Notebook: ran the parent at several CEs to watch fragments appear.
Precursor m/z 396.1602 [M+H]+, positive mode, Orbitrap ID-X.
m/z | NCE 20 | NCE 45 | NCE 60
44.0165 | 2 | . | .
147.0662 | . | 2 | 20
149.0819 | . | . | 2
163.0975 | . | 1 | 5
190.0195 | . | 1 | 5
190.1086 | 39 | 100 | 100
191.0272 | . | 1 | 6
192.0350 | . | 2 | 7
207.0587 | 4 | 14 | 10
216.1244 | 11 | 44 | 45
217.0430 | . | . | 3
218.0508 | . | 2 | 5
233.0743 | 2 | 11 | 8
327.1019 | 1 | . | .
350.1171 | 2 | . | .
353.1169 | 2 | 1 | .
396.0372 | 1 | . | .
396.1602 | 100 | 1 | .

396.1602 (C19H22N7OS+) rules the low-energy spectrum, and 190.1086 (C9H12N5+) rules the high-energy one.
{"fragments": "233.0743 C12H13N2OS+, 216.1244 C11H14N5+, 207.0587 C10H11N2OS+, 190.1086 C9H12N5+, 147.0662 C7H7N4+", "formula": "C19H21N7OS", "smiles": "COc1cccc2sc(N3CCN(c4nc(C)nc5c4cnn5C)CC3)nc12"}
